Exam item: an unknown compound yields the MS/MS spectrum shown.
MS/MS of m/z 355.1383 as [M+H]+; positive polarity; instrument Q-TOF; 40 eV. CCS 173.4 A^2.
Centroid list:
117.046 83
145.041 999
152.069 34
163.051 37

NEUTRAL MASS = 354.1304
FORMULA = C16H17F3N4O2
SMILES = CC(=O)NC1CCC(C(F)(F)F)N(C(=O)c2cn3ccccc3n2)C1
